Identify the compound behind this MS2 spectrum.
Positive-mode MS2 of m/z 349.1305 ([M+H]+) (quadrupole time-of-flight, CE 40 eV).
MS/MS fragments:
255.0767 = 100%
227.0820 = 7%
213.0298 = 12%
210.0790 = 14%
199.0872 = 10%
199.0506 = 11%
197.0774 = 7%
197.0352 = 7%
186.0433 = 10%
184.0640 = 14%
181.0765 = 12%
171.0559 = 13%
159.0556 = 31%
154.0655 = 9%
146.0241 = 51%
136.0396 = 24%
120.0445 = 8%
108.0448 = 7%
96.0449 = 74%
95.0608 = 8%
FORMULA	C19H16N4O3
GROUPS	amide; benzene ring; pyridine
SMILES	O=C(Nc1cccc(C(=O)Nc2ccncc2)c1)c1conc1C1CC1
